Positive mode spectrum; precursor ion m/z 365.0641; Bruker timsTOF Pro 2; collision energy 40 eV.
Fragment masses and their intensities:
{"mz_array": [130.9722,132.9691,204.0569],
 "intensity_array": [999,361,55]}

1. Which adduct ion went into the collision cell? [M+H]+
2. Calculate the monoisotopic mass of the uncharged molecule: 364.0561
3. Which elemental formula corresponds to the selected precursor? C16H15ClFN4OS+
4. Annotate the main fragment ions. 204.0569 C10H7FN3O+, 130.9722 C5H4ClS+
5. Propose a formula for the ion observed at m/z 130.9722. C5H4ClS+
6. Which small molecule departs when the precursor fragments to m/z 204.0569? C6H8ClNS
7. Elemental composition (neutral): C16H14ClFN4OS
8. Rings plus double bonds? 11
9. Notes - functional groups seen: amide, benzene ring, thiophene, aryl fluoride, aryl chloride
10. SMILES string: Cc1nc(C(=O)N(C)Cc2ccc(Cl)s2)nn1-c1ccc(F)cc1
11. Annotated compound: N-[(5-chlorothiophen-2-yl)methyl]-1-(4-fluorophenyl)-N,5-dimethyl-1H-1,2,4-triazole-3-carboxamide
